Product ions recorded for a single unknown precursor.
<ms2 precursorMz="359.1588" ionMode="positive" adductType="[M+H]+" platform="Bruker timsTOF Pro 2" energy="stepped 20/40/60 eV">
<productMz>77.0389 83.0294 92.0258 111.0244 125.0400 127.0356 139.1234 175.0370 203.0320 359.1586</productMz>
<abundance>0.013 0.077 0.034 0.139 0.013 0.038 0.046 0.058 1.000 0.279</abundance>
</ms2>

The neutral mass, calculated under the [M+H]+ assumption, is 359.1588 - 1.0073 = 358.1515 Da.
Within 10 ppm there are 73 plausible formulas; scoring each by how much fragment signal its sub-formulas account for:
C12H19FN8O4 +0.5 ppm, 100%
C10H21F3N8OS +1.1 ppm, 100%
C17H21F3N2O3 +3.1 ppm, 100%
C15H18N8O3 +3.7 ppm, 95%
C13H20F2N8S +4.3 ppm, 100%
C17H21F3N2O3 and C12H19FN8O4 tie on the fragments. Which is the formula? C17H21F3N2O3 (+3.1 ppm, RDBE 7).
Fragment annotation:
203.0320 C9H6F3O2+, loss of C8H16N2O
175.0370 C8H6F3O+, loss of C9H16N2O2
139.1234 C8H15N2+, loss of C9H7F3O3
127.0356 C7H5F2+, loss of C10H17FN2O3
92.0258 C6H4O+, loss of C11H18F3N2O2
Product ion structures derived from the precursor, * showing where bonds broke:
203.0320 *C(=O)c1ccc(OCC(F)(F)F)cc1
175.0370 *c1ccc(OCC(F)(F)F)cc1
92.0258 *Oc1ccc(*)cc1
Confirmed: NC(=O)CCC1CCN(C(=O)c2ccc(OCC(F)(F)F)cc2)CC1 (C17H21F3N2O3).
